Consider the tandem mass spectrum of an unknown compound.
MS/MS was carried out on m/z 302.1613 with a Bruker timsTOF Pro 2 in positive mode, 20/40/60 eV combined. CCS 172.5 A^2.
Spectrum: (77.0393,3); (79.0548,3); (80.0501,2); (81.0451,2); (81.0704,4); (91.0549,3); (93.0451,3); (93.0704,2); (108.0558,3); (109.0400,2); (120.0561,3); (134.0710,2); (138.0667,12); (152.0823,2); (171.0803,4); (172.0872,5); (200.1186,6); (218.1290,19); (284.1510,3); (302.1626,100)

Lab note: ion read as [M+H]+, so M = 302.1613 - 1.0073 = 301.1540 Da.
A 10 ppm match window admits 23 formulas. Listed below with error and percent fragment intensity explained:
C15H19N5O2 +0.5 ppm, 100%
C10H20ClN9 +3.3 ppm, 84%
C13H18F3N5 +8.6 ppm, 79%
C15H24FNO2S +9.4 ppm, 74%
Peak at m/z 200.1186: consistent with C12H14N3+ from C15H19N5O2, impossible for C10H20ClN9.
Result: C15H19N5O2 explains the most MS/MS signal at +0.5 ppm, RDBE 9.
Here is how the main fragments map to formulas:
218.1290 C12H16N3O+, loss of C3H4N2O
200.1186 C12H14N3+, loss of C3H6N2O2
172.0872 C10H10N3+, loss of C5H10N2O2
138.0667 C6H8N3O+, loss of C9H12N2O
81.0704 C6H9+, loss of C9H11N5O2
Rough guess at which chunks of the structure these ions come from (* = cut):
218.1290 *C12CCCC1CN(c1nccc(CO)n1)C2
200.1186 *Cc1ccnc(N2CC3CCCC3(*)C2)n1
We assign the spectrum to {2-[(3aR,6aR)-3a-(3-methyl-1,2,4-oxadiazol-5-yl)-octahydrocyclopenta[c]pyrrol-2-yl]pyrimidin-4-yl}methanol, formula C15H19N5O2, SMILES Cc1noc(C23CCCC2CN(c2nccc(CO)n2)C3)n1.
Because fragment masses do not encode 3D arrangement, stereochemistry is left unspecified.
